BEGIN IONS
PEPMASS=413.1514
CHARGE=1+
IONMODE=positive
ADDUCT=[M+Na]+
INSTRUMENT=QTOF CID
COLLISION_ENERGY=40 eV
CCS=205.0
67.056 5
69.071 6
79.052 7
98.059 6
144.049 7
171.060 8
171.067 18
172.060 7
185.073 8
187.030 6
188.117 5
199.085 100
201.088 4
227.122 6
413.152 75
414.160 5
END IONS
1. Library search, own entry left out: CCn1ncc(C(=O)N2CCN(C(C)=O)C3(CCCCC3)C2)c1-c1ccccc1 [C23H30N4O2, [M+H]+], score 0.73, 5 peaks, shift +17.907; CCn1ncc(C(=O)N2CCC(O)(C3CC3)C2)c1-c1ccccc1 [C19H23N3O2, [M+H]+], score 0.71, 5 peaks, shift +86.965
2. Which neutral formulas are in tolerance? C17H33ClF2OS2 (-2.0 ppm), C20H26N2O4S (+2.2 ppm), C23H28ClFS (+9.6 ppm); 118 CHNOPSFCl formulas within 10 ppm
3. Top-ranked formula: C20H26N2O4S
4. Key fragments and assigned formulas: 227.122 C11H19N2OS+, 199.085 C10H12N2NaO+, 185.073 C8H13N2OS+, 98.059 C5H8NO+, 67.056 C5H7+
5. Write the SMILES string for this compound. CCCN(CC(=O)Nc1ccccc1C)S(=O)(=O)c1ccc(OCC)cc1
6. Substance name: N-(2-methylphenyl)-2-(N-propyl-4-ethoxybenzenesulfonamido)acetamide
